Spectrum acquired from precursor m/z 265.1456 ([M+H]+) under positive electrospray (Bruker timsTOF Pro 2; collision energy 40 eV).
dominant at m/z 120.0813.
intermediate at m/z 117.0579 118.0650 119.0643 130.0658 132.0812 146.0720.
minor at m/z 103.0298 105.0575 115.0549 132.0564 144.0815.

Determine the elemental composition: C16H16N4. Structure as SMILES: N#Cc1ccc(N2CCCC(c3ccncc3)C2)nc1.
